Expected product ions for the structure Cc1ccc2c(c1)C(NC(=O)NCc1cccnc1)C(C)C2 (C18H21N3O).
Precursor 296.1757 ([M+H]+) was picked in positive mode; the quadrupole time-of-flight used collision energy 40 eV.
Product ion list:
135.0559 999 <C7H7N2O+> / 145.1017 279 <C11H13+> / 93.0580 135 <C6H7N+> / 92.0503 89 <C6H6N+> / 105.0707 60 <C8H9+> / 109.0767 59 <C6H9N2+> /
130.0783 45 <C10H10+> / 107.0610 27 <C6H7N2+> / 117.0704 21 <C9H9+>
Ion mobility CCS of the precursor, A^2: 178.5
